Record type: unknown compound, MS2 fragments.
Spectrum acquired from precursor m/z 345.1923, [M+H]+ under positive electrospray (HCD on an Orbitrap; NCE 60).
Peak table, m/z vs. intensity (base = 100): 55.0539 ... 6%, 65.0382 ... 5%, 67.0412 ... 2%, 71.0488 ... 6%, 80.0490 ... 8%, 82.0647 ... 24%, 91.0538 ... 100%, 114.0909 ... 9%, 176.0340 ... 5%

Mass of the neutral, [M+H]+ basis: 345.1923 - 1.0073 = 344.1850 Da
Neutral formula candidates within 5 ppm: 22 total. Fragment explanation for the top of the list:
C18H24N4O3 +0.5 ppm, 100%
C11H24N10OS -1.5 ppm, 100%
C15H25FN4O4 -2.8 ppm, 97%
C13H25ClN8O +3.0 ppm, 100%
C12H25N8O2P +3.5 ppm, 100%
Parsimony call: C18H24N4O3 (+0.5 ppm, RDBE 9) beats C11H24N10OS, which covers the fragments equally but needs more heteroatom kinds.
Fragment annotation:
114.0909 C6H12NO+, loss of C12H13N3O2
91.0538 C7H7+, loss of C11H18N4O3; benzyl/tropylium
82.0647 C5H8N+, loss of C13H17N3O3
80.0490 C5H6N+, loss of C13H19N3O3
71.0488 C4H7O+, loss of C14H18N4O2
65.0382 C5H5+, loss of C13H20N4O3
55.0539 C4H7+, loss of C14H18N4O3
Assign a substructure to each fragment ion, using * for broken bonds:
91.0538 *Cc1ccccc1
The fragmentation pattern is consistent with COCC1CC(OC)CN1C(=O)Nc1cnn(Cc2ccccc2)c1, formula C18H24N4O3.
